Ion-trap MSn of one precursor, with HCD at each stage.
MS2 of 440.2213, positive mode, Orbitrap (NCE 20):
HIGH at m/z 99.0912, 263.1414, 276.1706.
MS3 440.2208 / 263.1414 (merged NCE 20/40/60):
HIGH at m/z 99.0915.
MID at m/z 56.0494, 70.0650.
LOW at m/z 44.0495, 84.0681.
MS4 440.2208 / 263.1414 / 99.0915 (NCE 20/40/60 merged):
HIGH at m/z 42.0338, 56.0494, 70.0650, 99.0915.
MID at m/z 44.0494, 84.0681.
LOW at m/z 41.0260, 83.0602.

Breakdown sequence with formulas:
C22H27FN7O2+, minus C10H11NO2 gives C12H16FN6+, minus C7H5FN4 gives C5H11N2+
1. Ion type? [M+H]+
2. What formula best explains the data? C22H26FN7O2
3. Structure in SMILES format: COc1ccc(CCNC(=O)N2CCN(Cc3nnnn3-c3cccc(F)c3)CC2)cc1
